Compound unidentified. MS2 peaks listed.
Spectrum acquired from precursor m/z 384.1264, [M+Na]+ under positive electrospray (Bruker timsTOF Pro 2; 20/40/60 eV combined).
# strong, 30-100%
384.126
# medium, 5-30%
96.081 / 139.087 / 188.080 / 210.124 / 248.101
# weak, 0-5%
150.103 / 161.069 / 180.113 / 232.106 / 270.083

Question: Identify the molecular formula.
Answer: C14H18F3N5O3
Question: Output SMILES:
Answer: C1(c2nnc(CC(F)(F)F)o2)CCCCN1Cc1nc(COC)no1
